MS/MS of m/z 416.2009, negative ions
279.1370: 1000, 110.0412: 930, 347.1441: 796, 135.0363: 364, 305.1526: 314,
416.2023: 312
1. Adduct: [M-H]-
2. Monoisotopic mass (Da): 417.2077
3. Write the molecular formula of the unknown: C23H24FN7
4. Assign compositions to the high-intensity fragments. 305.1526 C17H17N6-, 279.1370 C15H15N6-, 110.0412 C6H5FN-
5. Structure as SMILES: c1(F)ccc(N2CCN(c3nc(NCc4ccccc4)c4cnn(C)c4n3)CC2)cc1
6. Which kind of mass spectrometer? Orbitrap ID-X
7. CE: NCE 45%
